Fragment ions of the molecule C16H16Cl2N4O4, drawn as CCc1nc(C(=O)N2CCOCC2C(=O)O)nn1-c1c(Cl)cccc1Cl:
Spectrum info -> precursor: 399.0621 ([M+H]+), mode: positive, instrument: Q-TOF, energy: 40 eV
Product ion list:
strong (30-100%) | 268.004 [C11H8Cl2N3O+]
medium (5-30%) | 184.967 286.015 353.058 [C15H15Cl2N4O2+]
weak (0-5%) | 172.968 212.962
CCS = 186.3
